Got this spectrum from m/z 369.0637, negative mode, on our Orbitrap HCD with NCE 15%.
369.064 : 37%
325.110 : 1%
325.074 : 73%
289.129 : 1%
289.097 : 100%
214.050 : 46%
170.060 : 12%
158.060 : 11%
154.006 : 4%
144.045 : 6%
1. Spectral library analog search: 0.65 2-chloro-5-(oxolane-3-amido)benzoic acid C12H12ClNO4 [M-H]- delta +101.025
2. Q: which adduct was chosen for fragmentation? [M-H]-
3. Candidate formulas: C14H20F2O5S2 (-2.8 ppm), C19H15ClN2O4 (-2.9 ppm), C10H17F3O11 (-3.6 ppm), C17H14ClF3N2O2 (+3.7 ppm); 82 CHNOPSFCl formulas within 5 ppm
4. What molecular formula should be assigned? C19H15ClN2O4
5. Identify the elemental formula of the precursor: C19H14ClN2O4-
6. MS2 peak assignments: 325.074 C18H14ClN2O2-; 289.097 C18H13N2O2-; 214.050 C12H8NO3-; 170.060 C11H8NO-; 158.060 C10H8NO-; 154.006 C7H5ClNO-; 144.045 C9H6NO-
7. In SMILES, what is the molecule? O=C(NC(Cc1cc(=O)[nH]c2ccccc12)C(=O)O)c1ccccc1Cl
